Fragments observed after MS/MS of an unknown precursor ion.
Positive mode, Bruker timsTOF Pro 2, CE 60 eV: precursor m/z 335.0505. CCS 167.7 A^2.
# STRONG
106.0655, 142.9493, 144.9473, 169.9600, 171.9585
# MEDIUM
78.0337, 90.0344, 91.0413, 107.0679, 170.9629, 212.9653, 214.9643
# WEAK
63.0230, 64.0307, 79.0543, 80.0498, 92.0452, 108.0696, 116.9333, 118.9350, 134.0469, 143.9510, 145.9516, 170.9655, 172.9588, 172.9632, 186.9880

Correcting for [M+H]+, the parent compound comes out at 335.0505 - 1.0073 = 334.0432 Da.
Allowing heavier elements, C14H15BrN4O fits at +0.9 ppm (RDBE 9).
Assign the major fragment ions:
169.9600 C6H5BrN+, loss of C8H11N3O
106.0655 C7H8N+, loss of C7H8BrN3O
91.0413 C6H5N+, loss of C8H11BrN3O
90.0344 C6H4N+, loss of C8H12BrN3O
78.0337 C5H4N+, loss of C9H12BrN3O
Fragment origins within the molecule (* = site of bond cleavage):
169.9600 *c1ccc(Br)c(C)n1
106.0655 *C(C)c1ccccn1
78.0337 *c1ccccn1
Confirmed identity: 3-(5-bromo-6-methylpyridin-2-yl)-1-[1-(pyridin-2-yl)ethyl]urea, C14H15BrN4O, Cc1nc(NC(=O)NC(C)c2ccccn2)ccc1Br
